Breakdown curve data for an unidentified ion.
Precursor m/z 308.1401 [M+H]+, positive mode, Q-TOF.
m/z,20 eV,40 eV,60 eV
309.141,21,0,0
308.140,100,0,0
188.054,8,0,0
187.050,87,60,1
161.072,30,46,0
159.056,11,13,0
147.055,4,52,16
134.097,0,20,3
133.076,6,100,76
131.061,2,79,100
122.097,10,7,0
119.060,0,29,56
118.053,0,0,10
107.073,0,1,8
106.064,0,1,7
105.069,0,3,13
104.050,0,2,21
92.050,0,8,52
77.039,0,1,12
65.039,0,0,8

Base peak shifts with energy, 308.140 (C18H18N3O2+) first, then 131.061 (C8H7N2+) at the top of the ramp.
- Fragment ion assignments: 187.050 C10H7N2O2+; 161.072 C9H9N2O+; 159.056 C9H7N2O+; 147.055 C8H7N2O+; 134.097 C9H12N+; 133.076 C8H9N2+; 131.061 C8H7N2+; 122.097 C8H12N+
- Elemental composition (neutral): C18H17N3O2
- Elucidated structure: Cc1cc(C)cc(NC(=O)Cn2c(=O)cnc3ccccc32)c1
